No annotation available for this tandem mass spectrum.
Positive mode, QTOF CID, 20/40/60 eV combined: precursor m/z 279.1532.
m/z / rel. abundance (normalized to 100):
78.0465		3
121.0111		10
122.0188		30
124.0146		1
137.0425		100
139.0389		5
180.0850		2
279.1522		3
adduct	[M+H]+
neutral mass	278.1453
precursor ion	C15H23N2OS+
fragments	137.0425 C8H9S+, 122.0188 C7H6S+, 121.0111 C7H5S+
formula	C15H22N2OS
rdbe	6
groups	amide; tertiary amine; thioether; benzene ring
smiles	CSc1ccc(CN(C)CCC(=O)NC2CC2)cc1
